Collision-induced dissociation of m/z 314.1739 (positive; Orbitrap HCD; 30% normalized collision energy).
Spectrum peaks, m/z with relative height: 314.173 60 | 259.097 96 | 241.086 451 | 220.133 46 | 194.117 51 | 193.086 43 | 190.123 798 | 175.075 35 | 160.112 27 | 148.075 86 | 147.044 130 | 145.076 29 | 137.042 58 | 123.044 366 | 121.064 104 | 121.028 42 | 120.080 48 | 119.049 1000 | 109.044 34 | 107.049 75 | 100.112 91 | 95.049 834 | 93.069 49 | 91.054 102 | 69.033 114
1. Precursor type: [M+H]+
2. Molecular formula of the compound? C19H23NO3
3. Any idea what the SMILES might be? COc1ccccc1OCCCC(=O)Nc1ccc(C)c(C)c1
